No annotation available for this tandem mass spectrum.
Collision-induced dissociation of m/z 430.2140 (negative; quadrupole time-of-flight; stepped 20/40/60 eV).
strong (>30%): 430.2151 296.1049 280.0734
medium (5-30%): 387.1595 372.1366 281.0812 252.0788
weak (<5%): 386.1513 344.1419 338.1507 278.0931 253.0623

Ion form [M-H]-; neutral M computed as 430.2140 + 1.0073 = 431.2213.
The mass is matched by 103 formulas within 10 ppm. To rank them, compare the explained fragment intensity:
C19H29N9OS -0.7 ppm, 100%
C26H29N3O3 +0.9 ppm, 100%
C20H35Cl2N5O -1.4 ppm, 100%
Rather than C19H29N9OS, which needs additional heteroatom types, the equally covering C26H29N3O3 is selected (+0.9 ppm, RDBE 14).
Identify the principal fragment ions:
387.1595 C23H21N3O3-, loss of C3H7
386.1513 C23H20N3O3-, loss of C3H8
372.1366 C22H18N3O3-, loss of C4H10
338.1507 C19H20N3O3-, loss of toluene (C7H8)
296.1049 C16H14N3O3-, loss of C10H14
278.0931 C16H12N3O2-, loss of C10H16O
253.0623 C14H9N2O3-, loss of C12H19N
Conclusion: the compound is CCCOc1ccc(C=Cc2nc3c(c(=O)[nH]2)CN(Cc2ccccc2)CC3)cc1OC, formula C26H29N3O3.
